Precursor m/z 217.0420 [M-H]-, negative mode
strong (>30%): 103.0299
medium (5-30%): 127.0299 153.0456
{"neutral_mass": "218.0492", "candidate_formulas": "C11H7FN2O2 (+0.6 ppm), C8H11ClF4 (+3.4 ppm), C8H8F2N2O3 (-4.7 ppm); 8 CHNOPSFCl formulas within 5 ppm", "formula": "C11H7FN2O2", "fragments": "153.0456 C10H5N2-", "groups": "carboxylic acid, benzene ring, pyrimidine, aryl fluoride", "smiles": "c1(C(=O)O)ccc(-c2cncnc2)cc1F", "name": "2-fluoro-4-(pyrimidin-5-yl)benzoic acid", "instrument": "Orbitrap ID-X", "collision_energy": "NCE 60%"}
